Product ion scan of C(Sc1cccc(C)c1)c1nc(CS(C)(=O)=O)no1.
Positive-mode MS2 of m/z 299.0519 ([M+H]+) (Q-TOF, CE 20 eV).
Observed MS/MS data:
dominant [30-100%]: [137.042 [C8H9S+], 220.067 [C11H12N2OS+], 299.052 [C12H15N2O3S2+]]
intermediate [5-30%]: [97.040 [C4H5N2O+], 120.012, 124.034 [C7H8S+], 125.042 [C7H9S+], 135.027 [C8H7S+], 138.041, 139.039, 152.053, 176.025 [C5H8N2O3S+], 180.048, 235.053]
minor [0-5%]: [123.026 [C7H7S+], 146.060, 162.038, 163.022, 178.031, 187.088]
